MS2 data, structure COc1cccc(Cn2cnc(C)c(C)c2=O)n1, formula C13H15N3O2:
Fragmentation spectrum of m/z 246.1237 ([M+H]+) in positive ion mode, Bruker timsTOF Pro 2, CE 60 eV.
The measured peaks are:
# BIG PEAKS (> 30 %)
79.042 [C5H5N+] 77.039 [C6H5+]
# MID-SIZE PEAKS (5–30 %)
107.037 [C6H5NO+] 94.065 [C6H8N+] 65.039 93.057 [C6H7N+] 92.050 [C6H6N+] 78.034 [C5H4N+]
# SMALL PEAKS (≤ 5 %)
122.060 [C7H8NO+] 81.033 106.028 [C6H4NO+] 67.055
CCS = 155.3
